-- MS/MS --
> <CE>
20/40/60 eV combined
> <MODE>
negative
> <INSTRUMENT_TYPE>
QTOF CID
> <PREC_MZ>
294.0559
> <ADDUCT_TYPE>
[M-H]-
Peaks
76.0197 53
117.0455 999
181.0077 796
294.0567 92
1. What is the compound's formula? C12H13N3O4S
2. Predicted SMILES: Cc1ncc(S(=O)(=O)N2CCCC2C(=O)O)cc1C#N
